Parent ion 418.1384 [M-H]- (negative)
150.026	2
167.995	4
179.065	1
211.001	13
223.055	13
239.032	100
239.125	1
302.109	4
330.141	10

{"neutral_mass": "419.1450", "formula": "C19H25N5O2S2", "fragments": "239.032 C10H11N2OS2-; 211.001 C8H7N2OS2-", "smiles": "CCn1c(SC(C)C(=O)Nc2ccnn2C(C)C)nc2sc(C)c(C)c2c1=O", "instrument": "Bruker timsTOF Pro 2", "collision_energy": "40 eV", "ccs": "208.0"}
